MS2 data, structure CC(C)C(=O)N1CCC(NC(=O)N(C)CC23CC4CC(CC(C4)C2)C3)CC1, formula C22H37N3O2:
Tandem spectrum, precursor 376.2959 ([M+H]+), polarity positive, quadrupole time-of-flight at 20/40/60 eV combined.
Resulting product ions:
[[79.055, 2][C6H7+] [81.071, 5][C6H9+] [91.055, 2] [93.070, 10][C7H9+] [107.086, 8][C8H11+] [121.102, 4][C9H13+] [127.087, 6][C6H11N2O+] [149.133, 100][C11H17+] [153.139, 6][C9H17N2+] [180.175, 27][C12H22N+] [197.129, 19][C10H17N2O2+] [376.297, 64][C22H38N3O2+]]
Ion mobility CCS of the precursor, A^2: 193.6
